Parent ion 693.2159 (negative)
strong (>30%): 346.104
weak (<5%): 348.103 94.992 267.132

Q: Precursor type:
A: [2M-H]-
Q: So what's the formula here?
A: C14H19F2N3O3S
Q: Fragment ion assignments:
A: 346.104 C14H18F2N3O3S-
Q: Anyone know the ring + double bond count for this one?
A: 6
Q: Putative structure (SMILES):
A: NS(=O)(=O)NCC1CCCN(C(=O)c2ccc(C(F)F)cc2)C1
Q: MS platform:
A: Bruker timsTOF Pro 2
Q: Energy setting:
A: stepped 20/40/60 eV
Q: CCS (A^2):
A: 241.1
